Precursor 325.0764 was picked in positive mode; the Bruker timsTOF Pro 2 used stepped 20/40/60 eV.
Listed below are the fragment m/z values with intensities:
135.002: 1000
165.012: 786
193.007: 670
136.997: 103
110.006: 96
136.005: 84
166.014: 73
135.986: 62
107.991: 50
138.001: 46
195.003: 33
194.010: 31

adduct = [M+H]+
neutral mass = 324.0681
precursor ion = C16H13N4O2S+
fragments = 165.012 C7H5N2OS+, 135.986 C6H2NOS+, 135.002 C6H3N2S+
formula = C16H12N4O2S
rdbe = 13
groups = benzene ring, thiophene, pyrimidine
smiles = Cc1ccc(-c2noc(Cn3cnc4sccc4c3=O)n2)cc1
